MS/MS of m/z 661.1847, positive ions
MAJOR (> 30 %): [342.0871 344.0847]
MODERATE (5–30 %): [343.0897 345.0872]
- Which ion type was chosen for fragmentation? [2M+Na]+
- So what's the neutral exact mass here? 319.0975
- Assigned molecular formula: C17H18ClNO3
- What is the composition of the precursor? C34H36Cl2N2NaO6+
- Instrument: Bruker timsTOF Pro 2
- Which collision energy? 20/40/60 eV combined
- Collision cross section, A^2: 240.9
